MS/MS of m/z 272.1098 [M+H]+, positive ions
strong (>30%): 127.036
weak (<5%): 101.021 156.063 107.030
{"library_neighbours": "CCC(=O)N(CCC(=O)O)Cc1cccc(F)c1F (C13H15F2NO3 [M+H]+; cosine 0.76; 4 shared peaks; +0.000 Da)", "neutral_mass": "271.1020", "formula": "C13H15F2NO3", "smiles": "CCC(=O)N(CCC(=O)O)Cc1ccc(F)c(F)c1", "instrument": "Bruker timsTOF Pro 2", "collision_energy": "40 eV", "ccs": "156.6"}
